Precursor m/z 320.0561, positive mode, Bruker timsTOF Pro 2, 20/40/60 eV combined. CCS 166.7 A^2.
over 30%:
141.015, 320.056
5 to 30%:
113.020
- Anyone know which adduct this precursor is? [M+H-H2O]+
- So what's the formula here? C16H13F2NO3S
- Which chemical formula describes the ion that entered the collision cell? C16H12F2NO2S+
- What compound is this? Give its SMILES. O=C(Nc1sc2c(c1C(=O)O)CCCC2)c1c(F)cccc1F
